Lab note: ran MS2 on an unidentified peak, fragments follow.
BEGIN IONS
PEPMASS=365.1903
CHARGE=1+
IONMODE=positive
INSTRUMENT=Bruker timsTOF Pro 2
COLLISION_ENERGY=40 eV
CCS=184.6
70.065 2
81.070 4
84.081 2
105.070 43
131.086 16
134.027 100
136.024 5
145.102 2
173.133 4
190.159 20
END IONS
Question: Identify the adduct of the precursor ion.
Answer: [M+H]+
Question: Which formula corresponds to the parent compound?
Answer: C19H28N2O3S
Question: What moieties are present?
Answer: amide, sulfonamide, benzene ring
Question: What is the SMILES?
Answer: Cc1cccc(C2CCCCCN2C(=O)CCN2CCCS2(=O)=O)c1
